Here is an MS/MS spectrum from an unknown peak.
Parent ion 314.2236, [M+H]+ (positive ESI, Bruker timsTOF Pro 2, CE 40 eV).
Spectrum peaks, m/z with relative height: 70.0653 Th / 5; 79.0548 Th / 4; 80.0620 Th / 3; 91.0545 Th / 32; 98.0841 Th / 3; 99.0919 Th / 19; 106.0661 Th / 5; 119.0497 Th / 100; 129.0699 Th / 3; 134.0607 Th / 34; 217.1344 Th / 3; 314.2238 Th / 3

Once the [M+H]+ adduct is accounted for, M = 314.2236 - 1.0073 = 313.2163 Da.
Q: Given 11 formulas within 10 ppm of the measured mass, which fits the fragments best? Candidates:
C11H29ClFN7 +2.0 ppm, 65%
C19H27N3O +2.9 ppm, 100%
C12H24FN9 +7.8 ppm, 99%
Fragment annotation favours C19H27N3O, with a +2.9 ppm error and RDBE of 8.
Fragment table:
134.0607 C8H8NO+, loss of C11H20N2
119.0497 C8H7O+, loss of C11H21N3
106.0661 C7H8N+, loss of C12H20N2O
99.0919 C5H11N2+, loss of C14H17NO
91.0545 C7H7+, loss of C12H21N3O; benzyl/tropylium
79.0548 C6H7+, loss of C13H21N3O
70.0653 C4H8N+, loss of C15H20N2O
Best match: c1ccc(C(=O)NC2CC=CCC2)cc1CN1CCN(C)CC1 [C19H27N3O]
Stereochemistry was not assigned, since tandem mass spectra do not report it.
